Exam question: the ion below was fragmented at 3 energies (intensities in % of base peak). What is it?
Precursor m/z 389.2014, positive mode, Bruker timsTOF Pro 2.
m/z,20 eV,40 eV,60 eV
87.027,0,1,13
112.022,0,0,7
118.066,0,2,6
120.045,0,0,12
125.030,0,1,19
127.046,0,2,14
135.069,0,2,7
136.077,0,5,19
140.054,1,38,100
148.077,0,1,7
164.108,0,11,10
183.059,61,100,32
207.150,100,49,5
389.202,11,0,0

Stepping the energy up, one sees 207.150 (C12H19N2O+) lose its lead to 140.054 (C7H10NS+).
Q: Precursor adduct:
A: [M+H]+
Q: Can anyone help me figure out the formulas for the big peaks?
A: 207.150 C12H19N2O+, 183.059 C8H11N2OS+, 164.108 C10H14NO+, 140.054 C7H10NS+, 136.077 C8H10NO+, 127.046 C6H9NS+, 125.030 C6H7NS+, 120.045 C7H6NO+
Q: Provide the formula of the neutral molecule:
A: C20H28N4O2S
Q: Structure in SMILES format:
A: CCOc1ccccc1N1CCN(C(=O)NCCc2ncc(CC)s2)CC1
